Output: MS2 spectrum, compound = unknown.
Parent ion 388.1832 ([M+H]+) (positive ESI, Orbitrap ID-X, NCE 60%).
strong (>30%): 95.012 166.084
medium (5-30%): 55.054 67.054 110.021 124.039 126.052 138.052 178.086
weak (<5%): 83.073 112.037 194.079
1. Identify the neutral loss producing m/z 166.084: C11H14N2O3
2. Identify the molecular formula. C18H24F3N3O3
3. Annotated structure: O=C(NC1CCN(C(=O)c2ccco2)CC1)C1CCCN(CC(F)(F)F)C1
